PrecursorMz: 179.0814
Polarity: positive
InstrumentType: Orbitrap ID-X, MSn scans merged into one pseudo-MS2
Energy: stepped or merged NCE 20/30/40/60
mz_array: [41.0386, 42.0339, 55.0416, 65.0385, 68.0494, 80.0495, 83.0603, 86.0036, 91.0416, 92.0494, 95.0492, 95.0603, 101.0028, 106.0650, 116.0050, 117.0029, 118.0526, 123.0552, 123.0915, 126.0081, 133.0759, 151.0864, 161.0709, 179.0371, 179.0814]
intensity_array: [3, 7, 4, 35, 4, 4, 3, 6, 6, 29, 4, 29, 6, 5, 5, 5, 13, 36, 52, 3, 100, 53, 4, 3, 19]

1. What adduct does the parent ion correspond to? [M+H-H2O]+
2. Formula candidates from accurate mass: C9H12N2O3 (-0.5 ppm), C7H14F2N2S (+0.6 ppm)
3. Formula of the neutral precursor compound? C9H12N2O3
4. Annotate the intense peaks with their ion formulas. 151.0864 C8H11N2O+; 133.0759 C8H9N2+; 123.0915 C7H11N2+; 123.0552 C6H7N2O+; 118.0526 C7H6N2+; 95.0603 C5H7N2+; 92.0494 C6H6N+; 91.0416 C6H5N+
5. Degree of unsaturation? 5
6. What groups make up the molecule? carboxylic acid; pyrazole
7. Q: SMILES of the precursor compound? Cn1cc(C(=O)O)c(C2CCOC2)n1
